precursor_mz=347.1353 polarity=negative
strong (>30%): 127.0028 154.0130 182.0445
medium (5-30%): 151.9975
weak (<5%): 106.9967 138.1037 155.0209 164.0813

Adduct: [M-H]-
Neutral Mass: 348.1420
Formula: C17H21FN4OS
Precursor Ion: C17H20FN4OS-
Fragments: 182.0445 C9H9FNS-; 155.0209 C7H6FNS-; 154.0130 C7H5FNS-; 151.9975 C7H3FNS-; 138.1037 C7H12N3-; 127.0028 C6H4FS-
Smiles: Cc1[nH]ncc1CCCNC(=O)NC1CCSc2c(F)cccc21
Instrument: Bruker timsTOF Pro 2
Collision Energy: 40 eV
Ccs: 178.7
